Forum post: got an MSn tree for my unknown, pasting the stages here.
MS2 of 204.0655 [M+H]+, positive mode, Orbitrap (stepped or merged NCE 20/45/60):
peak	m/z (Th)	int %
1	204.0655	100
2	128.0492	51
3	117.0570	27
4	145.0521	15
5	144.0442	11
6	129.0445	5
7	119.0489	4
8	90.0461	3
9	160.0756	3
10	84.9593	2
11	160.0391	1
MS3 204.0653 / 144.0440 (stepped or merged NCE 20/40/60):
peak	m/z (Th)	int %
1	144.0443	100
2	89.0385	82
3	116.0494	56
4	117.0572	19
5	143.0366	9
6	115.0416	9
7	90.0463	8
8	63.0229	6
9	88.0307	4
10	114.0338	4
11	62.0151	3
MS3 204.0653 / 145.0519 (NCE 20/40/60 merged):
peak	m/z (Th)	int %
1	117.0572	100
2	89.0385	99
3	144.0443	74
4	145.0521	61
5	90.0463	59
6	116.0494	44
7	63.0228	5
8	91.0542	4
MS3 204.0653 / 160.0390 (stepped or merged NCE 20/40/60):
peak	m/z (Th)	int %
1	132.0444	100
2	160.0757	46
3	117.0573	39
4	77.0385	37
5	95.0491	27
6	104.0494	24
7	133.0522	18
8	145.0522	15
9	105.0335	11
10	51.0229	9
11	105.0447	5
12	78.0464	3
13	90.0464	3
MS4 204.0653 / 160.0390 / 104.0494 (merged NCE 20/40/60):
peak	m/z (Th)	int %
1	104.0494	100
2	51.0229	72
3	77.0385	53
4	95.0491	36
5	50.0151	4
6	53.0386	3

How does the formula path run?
C11H10NO3+, minus C2H4O2 gives C9H6NO+
C11H10NO3+, minus C2H3O2 gives C9H7NO+
C11H10NO3+, minus C2H4O gives C9H6NO2+, minus C2O2 gives C7H6N+
1. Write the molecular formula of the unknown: C11H9NO3
2. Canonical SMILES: COc1cnc2ccccc2c1C(=O)O
3. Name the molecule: 3-methoxyquinoline-4-carboxylic acid
